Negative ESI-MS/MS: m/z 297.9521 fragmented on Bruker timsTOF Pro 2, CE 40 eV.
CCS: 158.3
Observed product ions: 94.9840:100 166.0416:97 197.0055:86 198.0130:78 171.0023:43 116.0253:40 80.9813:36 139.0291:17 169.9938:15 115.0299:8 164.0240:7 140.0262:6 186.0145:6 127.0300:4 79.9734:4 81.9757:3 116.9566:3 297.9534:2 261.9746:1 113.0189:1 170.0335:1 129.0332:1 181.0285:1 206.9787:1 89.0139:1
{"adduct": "[M-H]-", "formula": "C10H6ClN3O2S2", "smiles": "N#Cc1ccnc(NS(=O)(=O)c2ccc(Cl)s2)c1", "name": "5-chloro-N-(4-cyanopyridin-2-yl)thiophene-2-sulfonamide"}
